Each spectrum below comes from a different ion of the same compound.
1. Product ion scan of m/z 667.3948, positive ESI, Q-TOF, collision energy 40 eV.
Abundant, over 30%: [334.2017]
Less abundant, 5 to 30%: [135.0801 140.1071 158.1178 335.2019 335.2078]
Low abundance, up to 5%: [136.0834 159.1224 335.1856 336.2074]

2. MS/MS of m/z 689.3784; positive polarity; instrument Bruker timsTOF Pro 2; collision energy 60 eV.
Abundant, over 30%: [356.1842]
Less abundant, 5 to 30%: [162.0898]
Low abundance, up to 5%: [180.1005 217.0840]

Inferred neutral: 333.1938 from 667.3948 as [2M+H]+; 333.1946 from 689.3784 as [2M+Na]+
{"formula": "C19H27NO4", "fragments": "from the [2M+H]+ precursor, 334.2017 C19H28NO4+; 158.1178 C8H16NO2+; 140.1071 C8H14NO+; 135.0801 C9H11O+", "smiles": "COc1ccccc1C(C)CC(=O)N1CCCCC1CCC(=O)O"}
